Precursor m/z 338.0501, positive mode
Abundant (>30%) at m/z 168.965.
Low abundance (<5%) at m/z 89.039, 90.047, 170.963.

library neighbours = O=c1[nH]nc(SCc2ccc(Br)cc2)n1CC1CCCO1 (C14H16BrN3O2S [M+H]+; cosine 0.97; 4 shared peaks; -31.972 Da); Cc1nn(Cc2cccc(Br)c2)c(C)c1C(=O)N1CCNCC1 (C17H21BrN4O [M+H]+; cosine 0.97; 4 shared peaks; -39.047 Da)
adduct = [M+H]+
neutral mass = 337.0426
formula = C14H16BrN3O2
fragments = 168.965 C7H6Br+, 90.047 C7H6+
smiles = Cc1noc(C)c1NC(=O)N(C)Cc1ccc(Br)cc1
instrument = Bruker timsTOF Pro 2
collision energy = 40 eV
ccs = 168.8
